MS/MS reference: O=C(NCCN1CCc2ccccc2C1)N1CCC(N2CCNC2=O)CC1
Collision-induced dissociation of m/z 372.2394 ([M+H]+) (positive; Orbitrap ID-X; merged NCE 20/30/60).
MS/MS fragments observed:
56.0492 9 C3H6N+
71.0600 4 C3H7N2+
72.0806 22 C4H10N+
84.0804 21 C5H10N+
99.0549 65 C4H7N2O+
105.0696 3 C8H9+
117.0696 3 C9H9+
119.0852 14 C9H11+
125.0706 12 C6H9N2O+
133.0882 3 C9H11N+
153.1019 15 C8H13N2O+
160.1117 5 C11H14N+
170.1288 90 C8H16N3O+
203.1179 100 C12H15N2O+
239.1501 9 C11H19N4O2+
372.2388 18 C20H30N5O2+
